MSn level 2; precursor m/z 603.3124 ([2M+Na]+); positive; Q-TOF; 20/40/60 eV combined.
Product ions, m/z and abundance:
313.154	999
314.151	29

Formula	C16H22N2O3
